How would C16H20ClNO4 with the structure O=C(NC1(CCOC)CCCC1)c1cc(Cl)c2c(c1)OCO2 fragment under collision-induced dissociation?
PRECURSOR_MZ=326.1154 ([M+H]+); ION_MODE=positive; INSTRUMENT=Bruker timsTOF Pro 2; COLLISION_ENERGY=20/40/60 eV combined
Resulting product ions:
93.034 3
94.042 3
95.086 27
99.000 9
126.995 15
129.011 9
154.990 5
157.006 12
182.985 18
200.012 100
294.090 17
CCS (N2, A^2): 173.9
